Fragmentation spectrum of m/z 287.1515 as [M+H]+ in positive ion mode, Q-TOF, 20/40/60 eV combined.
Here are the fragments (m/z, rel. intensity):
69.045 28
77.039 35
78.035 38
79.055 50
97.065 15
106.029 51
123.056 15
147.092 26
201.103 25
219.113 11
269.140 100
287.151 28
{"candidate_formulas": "C10H21F3N4S (+1.1 ppm), C15H18N4O2 (+4.4 ppm), C15H26OS2 (+6.0 ppm), C10H16F2N8 (-8.3 ppm), C12H19F5N2 (-9.1 ppm); 24 CHNOPSFCl formulas within 10 ppm", "formula": "C15H18N4O2", "groups": "amide, alcohol, pyridine, pyrazole", "name": "rac-N-[(1R,2R)-2-hydroxy-4-[(1H-pyrazol-1-yl)methyl]cyclopentyl]pyridine-4-carboxamide", "smiles": "O=C(NC1CC(Cn2cccn2)CC1O)c1ccncc1"}
